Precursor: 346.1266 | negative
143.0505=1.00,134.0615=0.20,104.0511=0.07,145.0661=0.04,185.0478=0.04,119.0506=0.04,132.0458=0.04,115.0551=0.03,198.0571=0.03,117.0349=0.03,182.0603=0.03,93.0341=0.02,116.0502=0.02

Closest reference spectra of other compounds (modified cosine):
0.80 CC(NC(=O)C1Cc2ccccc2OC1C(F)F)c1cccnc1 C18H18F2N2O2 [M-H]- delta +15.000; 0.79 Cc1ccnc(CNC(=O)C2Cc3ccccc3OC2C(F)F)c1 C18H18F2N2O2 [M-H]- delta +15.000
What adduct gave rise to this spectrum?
[M-H]-
Which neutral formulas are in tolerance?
C14H25N3O3S2 (+0.4 ppm), C10H21F3N5O3P (+1.3 ppm), C19H19F2NO3 (+1.7 ppm), C14H17F4N5O (-8.8 ppm), C9H23ClFN7O2S (+9.3 ppm); 65 CHNOPSFCl formulas within 10 ppm
Chemical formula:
C19H19F2NO3
Which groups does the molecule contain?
amide, alcohol, benzene ring
SMILES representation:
O=C(NCc1ccccc1CO)C1Cc2ccccc2OC1C(F)F
MS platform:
Bruker timsTOF Pro 2
Energy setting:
40 eV
CCS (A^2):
180.2
